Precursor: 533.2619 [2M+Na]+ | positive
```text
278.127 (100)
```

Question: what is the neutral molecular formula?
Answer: C15H17N3O
Question: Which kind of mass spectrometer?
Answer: Bruker timsTOF Pro 2
Question: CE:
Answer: 20 eV
Question: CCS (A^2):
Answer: 225.4
